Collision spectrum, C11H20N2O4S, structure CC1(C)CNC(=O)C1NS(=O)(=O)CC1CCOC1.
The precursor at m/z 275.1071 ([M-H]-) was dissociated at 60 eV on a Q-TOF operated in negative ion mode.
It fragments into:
63.9626 ... 72%; 70.9960 ... 5%; 98.0596 ... 5%; 125.0722 ... 17%; 127.0874 ... 100%; 149.0289 ... 5%
